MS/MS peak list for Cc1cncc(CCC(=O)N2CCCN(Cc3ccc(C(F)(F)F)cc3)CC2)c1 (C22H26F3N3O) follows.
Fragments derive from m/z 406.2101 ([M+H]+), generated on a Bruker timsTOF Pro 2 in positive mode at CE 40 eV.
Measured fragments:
mz,intensity,formula
106.066,7,
120.082,54,
148.076,50,C9H10NO+
159.042,61,C8H6F3+
188.068,11,C9H9F3N+
193.134,4,C11H17N2O+
202.085,10,C10H11F3N+
205.135,26,C12H17N2O+
214.085,6,C11H11F3N+
216.100,17,C11H13F3N+
217.135,9,C13H17N2O+
231.111,13,C11H14F3N2+
231.151,8,C14H19N2O+
239.137,8,
257.127,7,C13H16F3N2+
259.143,100,C13H18F3N2+
335.137,7,
363.169,20,C20H22F3N2O+
386.205,7,C22H26F2N3O+
406.211,55,C22H27F3N3O+
Collision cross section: 186.8
